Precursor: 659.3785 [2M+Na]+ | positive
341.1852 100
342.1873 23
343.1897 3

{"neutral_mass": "318.1943", "formula": "C18H26N2O3", "precursor_ion": "C36H52N4NaO6+", "instrument": "Bruker timsTOF Pro 2", "collision_energy": "20 eV", "ccs": "255.6"}
